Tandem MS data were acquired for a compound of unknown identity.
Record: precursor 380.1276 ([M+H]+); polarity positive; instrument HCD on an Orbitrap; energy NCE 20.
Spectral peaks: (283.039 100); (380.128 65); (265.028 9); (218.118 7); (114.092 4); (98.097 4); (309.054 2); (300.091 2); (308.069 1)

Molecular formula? C17H21N3O5S. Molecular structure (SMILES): Cc1cc(NS(=O)(=O)c2cccc(C(=O)N3CCOCC(C)C3)c2)no1.
